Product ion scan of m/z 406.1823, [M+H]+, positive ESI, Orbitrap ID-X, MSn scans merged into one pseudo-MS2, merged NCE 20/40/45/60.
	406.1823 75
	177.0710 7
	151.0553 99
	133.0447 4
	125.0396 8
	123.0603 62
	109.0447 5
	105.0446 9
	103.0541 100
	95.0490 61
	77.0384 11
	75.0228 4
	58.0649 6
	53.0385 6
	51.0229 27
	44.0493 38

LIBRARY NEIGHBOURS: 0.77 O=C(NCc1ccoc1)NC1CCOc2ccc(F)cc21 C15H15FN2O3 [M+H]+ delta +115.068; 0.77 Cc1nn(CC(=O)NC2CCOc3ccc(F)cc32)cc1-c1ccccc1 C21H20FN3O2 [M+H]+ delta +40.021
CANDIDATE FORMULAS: C22H25F2NO4 (-0.3 ppm), C17H31N3O4S2 (-1.4 ppm), C16H29FN5O2PS (-3.3 ppm); 56 CHNOPSFCl formulas within 5 ppm
FORMULA: C22H25F2NO4
CLASS: Benzopyrans / 1-benzopyrans
SMILES: OC(CNCC(O)C1CCc2cc(F)ccc2O1)C1CCc2cc(F)ccc2O1
NAME: Levonebivolol
